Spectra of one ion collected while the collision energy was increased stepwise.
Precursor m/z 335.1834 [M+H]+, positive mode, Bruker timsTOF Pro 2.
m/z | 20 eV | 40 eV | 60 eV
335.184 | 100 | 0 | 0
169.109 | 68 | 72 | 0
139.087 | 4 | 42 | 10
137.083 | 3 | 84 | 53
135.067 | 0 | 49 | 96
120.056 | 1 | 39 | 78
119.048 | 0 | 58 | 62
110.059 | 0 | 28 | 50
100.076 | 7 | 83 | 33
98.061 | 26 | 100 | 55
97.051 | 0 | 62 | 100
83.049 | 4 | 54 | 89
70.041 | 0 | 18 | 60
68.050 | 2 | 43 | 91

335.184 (C15H23N6O3+) dominates at low energy and 97.051 (C3H5N4+) at high energy.
Q: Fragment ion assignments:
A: 169.109 C7H13N4O+; 139.087 C7H11N2O+; 137.083 C6H9N4+; 135.067 C6H7N4+; 120.056 C6H6N3+; 110.059 C6H8NO+; 100.076 C5H10NO+; 98.061 C5H8NO+
Q: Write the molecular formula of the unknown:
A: C15H22N6O3
Q: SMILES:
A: COC1CC(c2ncn[nH]2)N(C(=O)COc2c(C)nn(C)c2C)C1
